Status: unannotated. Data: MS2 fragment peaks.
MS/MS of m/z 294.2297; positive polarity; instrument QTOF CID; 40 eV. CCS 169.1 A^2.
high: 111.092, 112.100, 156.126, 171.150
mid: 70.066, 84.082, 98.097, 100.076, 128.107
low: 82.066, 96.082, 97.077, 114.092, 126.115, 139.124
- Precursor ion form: [M+H]+
- what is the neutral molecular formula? C15H27N5O
- Proposed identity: 1-(2-methoxyethyl)-2-methyl-4-({5H,6H,7H,8H-[1,2,4]triazolo[4,3-a]pyridin-3-yl}methyl)piperazine
- Canonical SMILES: COCCN1CCN(Cc2nnc3n2CCCC3)CC1C
